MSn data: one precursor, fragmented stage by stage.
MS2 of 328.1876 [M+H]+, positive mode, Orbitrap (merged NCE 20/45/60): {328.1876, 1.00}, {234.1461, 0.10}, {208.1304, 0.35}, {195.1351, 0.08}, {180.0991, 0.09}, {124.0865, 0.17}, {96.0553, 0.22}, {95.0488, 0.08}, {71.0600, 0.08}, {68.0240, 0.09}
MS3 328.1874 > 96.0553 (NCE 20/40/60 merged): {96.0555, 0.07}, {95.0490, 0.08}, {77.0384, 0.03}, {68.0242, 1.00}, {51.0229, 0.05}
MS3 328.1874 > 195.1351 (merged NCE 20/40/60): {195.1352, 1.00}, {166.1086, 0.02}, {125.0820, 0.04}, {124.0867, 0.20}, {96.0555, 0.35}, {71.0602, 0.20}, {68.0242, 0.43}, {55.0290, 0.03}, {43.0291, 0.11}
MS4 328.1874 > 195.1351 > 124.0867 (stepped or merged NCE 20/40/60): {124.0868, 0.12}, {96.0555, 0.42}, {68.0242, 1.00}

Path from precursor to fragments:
C16H22N7O+ -(C8H7NO)-> C8H15N6+
1. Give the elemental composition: C16H21N7O
2. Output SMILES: CCNc1nc(NCC)nc(N(C#N)CCOc2ccccc2)n1
